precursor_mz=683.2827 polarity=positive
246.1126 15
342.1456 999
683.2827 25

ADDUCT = [2M+H]+
FORMULA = C18H19N3O4
FRAGMENTS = 342.1456 C18H20N3O4+
SMILES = CC1(C)CC1(C(=O)O)C(=O)Nc1cccc(Cn2cccnc2=O)c1
NAME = 2,2-dimethyl-1-({3-[(2-oxo-1,2-dihydropyrimidin-1-yl)methyl]phenyl}carbamoyl)cyclopropane-1-carboxylic acid
INSTRUMENT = Bruker timsTOF Pro 2
COLLISION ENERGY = 20 eV
CCS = 247.0
